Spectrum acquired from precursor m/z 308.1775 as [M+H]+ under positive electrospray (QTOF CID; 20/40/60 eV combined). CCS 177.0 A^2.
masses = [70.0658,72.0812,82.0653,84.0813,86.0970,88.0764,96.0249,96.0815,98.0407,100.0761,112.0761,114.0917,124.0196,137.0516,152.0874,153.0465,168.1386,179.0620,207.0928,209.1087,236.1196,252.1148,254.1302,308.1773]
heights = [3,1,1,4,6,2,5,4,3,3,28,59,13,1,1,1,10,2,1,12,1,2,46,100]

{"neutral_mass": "307.1696", "precursor_ion": "C16H23FN3O2+", "fragments": "254.1302 C12H17FN3O2+, 209.1087 C11H14FN2O+, 124.0196 C6H3FNO+, 114.0917 C6H12NO+, 112.0761 C6H10NO+", "diagnostic_ions": "100.0761 = methylene-morpholinium", "formula": "C16H22FN3O2", "rdbe": "7", "groups": "amide, tertiary amine, pyridine, morpholine, aryl fluoride", "smiles": "c1(F)cnccc1C(=O)N(CC1CC1)CC1CN(C)CCO1"}
